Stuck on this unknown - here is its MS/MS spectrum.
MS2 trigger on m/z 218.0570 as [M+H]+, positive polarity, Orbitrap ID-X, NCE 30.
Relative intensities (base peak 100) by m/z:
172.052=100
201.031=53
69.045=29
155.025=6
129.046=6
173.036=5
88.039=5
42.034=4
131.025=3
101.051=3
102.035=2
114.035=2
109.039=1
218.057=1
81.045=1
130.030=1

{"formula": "C7H8FN3O4", "class": "Amino acids, peptides, and analogues", "name": "(S)-(-)-5-fluorowillardiine", "smiles": "[nH]1c(=O)c(F)cn(CC(N)C(=O)O)c1=O"}
